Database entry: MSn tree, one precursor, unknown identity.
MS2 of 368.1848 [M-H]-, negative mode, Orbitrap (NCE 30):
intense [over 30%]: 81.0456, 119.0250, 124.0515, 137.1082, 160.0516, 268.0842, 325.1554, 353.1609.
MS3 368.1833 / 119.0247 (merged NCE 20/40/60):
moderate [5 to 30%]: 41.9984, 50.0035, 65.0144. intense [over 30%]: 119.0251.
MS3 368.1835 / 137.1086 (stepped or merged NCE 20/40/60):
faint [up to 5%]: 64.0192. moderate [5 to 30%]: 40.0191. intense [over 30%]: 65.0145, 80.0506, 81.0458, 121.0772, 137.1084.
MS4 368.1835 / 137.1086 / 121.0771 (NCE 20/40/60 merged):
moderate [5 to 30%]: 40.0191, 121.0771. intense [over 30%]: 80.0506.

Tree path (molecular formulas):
C18H22N7O2-, minus C10H9N5O2 gives C8H13N2-, minus CH4 gives C7H9N2-
Q: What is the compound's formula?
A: C18H23N7O2
Q: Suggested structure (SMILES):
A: COc1ccc(NC(=O)c2cnn(C(C)(C)C)c2C)cc1-n1nnnc1C
